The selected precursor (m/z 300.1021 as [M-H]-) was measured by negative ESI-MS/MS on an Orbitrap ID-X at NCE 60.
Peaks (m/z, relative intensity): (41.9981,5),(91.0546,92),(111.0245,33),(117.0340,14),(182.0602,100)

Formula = C20H15NO2
Smiles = O=C(Cc1ccccc1)Nc1ccc2c(c1)oc1ccccc12
